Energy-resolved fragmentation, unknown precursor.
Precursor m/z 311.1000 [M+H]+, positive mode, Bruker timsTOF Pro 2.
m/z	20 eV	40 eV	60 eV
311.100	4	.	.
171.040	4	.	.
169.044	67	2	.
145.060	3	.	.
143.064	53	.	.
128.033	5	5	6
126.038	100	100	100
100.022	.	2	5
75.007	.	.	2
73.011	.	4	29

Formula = C13H18N4OS2
Smiles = Cc1csc(C(C)NC(=O)NC(C)c2nc(C)cs2)n1
